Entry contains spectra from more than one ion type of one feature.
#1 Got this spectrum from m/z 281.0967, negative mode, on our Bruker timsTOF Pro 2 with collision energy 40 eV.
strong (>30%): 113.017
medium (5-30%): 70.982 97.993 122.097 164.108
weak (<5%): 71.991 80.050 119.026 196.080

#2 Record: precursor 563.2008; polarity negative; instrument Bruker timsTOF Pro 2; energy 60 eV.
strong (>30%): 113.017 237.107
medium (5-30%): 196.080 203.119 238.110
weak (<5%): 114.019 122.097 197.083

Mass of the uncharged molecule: 282.1040 from 281.0967 as [M-H]-, 282.1040 from 563.2008 as [2M-H]-.
From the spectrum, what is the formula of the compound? C13H18N2O3S
What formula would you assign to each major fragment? from the [2M-H]- precursor, 237.107 C12H17N2OS-, 113.017 C4H5N2S-
Top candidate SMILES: CC1(C)C(C(=O)NCc2nc(C(=O)O)cs2)C1(C)C
